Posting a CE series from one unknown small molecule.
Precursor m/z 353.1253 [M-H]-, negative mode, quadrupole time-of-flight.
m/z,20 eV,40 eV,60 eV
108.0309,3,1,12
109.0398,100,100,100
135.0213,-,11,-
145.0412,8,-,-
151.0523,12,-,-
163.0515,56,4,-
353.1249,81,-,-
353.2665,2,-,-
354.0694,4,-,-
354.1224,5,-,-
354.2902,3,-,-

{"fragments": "163.0515 C8H7N2O2-; 151.0523 C7H7N2O2-; 135.0213 C6H3N2O2-; 109.0398 C5H5N2O-", "formula": "C18H18N4O4", "smiles": "COc1ccc(-c2noc(CCCC(=O)Nc3ccncc3O)n2)cc1"}
